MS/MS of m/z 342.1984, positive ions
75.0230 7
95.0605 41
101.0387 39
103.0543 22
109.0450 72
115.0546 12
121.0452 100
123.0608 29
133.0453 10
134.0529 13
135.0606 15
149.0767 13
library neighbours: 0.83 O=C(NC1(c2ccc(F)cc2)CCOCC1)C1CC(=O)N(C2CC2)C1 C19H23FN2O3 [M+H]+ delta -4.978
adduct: [M+H]+
candidate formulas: C22H28ClN (+0.3 ppm), C20H24FN3O (+2.3 ppm), C19H29ClFNO (-3.1 ppm), C11H28ClN7O3 (-9.1 ppm); 30 CHNOPSFCl formulas within 10 ppm
formula: C20H24FN3O
fragments: 121.0452 C8H6F+, 109.0450 C7H6F+, 95.0605 C5H7N2+
diagnostic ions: 109.0450 = fluorobenzyl
smiles: Cn1cc(CC2CCN(C(=O)C3(c4cccc(F)c4)CCC3)C2)cn1
name: 4-({1-[1-(3-fluorophenyl)cyclobutanecarbonyl]pyrrolidin-3-yl}methyl)-1-methyl-1H-pyrazole
instrument: Bruker timsTOF Pro 2
collision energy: 60 eV
ccs: 173.9
